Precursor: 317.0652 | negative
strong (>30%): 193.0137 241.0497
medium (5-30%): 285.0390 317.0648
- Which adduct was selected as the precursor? [M-H]-
- Possible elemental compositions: C13H6N10O (-0.4 ppm), C7H11ClF4N8 (-2.1 ppm), C10H15FN6OS2 (-2.5 ppm), C16H14O7 (-4.6 ppm); 41 CHNOPSFCl formulas within 5 ppm
- Provide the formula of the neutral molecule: C16H14O7
- Write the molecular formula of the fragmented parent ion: C16H13O7-
- Major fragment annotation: 285.0390 C15H9O6-, 241.0497 C14H9O4-, 193.0137 C9H5O5-
- Class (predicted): Benzenoids > Benzene and substituted derivatives > Benzophenones
- Anyone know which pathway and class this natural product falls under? Polyketides; Aromatic polyketides; Benzophenones
- Best-matching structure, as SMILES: COC(=O)c1cc(O)cc(O)c1C(=O)c1c(O)cc(C)cc1O
- Name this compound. methyl 2-(2,6-dihydroxy-4-methylbenzoyl)-3,5-dihydroxybenzoate
- Which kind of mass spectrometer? Orbitrap ID-X
- Energy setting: 15% (normalized)
